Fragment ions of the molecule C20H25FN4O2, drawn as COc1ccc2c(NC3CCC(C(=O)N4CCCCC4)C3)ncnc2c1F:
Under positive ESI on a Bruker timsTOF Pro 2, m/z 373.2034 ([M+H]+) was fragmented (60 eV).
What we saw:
ABUNDANT (above 30% of base peak): m/z 194.073 179.050
LESS ABUNDANT (5-30%): m/z 151.055 260.120 177.047 112.076 220.052 69.070 206.076 218.077 233.108
LOW ABUNDANCE (below 5%): m/z 217.068 288.114 205.028 86.097 243.092 191.058 84.081 67.055 192.070
